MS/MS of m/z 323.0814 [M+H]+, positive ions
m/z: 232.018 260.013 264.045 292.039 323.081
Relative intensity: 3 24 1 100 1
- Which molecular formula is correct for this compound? C13H14N4O4S
- Top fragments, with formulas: 292.039 C12H10N3O4S+, 260.013 C11H6N3O3S+, 232.018 C10H6N3O2S+
- What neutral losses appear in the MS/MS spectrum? CH5N (methylamine) to 292.039
- Which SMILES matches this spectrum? CNC(=O)CSc1nc2nc(C)cc(C(=O)OC)c2c(=O)[nH]1
- MS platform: Bruker timsTOF Pro 2
- CE: 20 eV
- Collision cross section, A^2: 172.7
